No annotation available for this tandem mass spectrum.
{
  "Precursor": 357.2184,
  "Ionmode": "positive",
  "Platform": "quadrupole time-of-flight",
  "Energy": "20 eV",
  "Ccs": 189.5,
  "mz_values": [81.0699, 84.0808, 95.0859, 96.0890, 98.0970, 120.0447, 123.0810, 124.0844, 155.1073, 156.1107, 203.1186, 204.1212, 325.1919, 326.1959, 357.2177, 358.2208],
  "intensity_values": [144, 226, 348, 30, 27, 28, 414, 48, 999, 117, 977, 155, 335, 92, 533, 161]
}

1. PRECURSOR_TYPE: [M+H]+
2. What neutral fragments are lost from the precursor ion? CH4O (methanol) to 325.1919
3. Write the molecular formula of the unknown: C21H28N2O3
4. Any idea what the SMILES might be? COC1CCCC(CC(=O)N2CCCCC2c2nc3ccccc3o2)C1
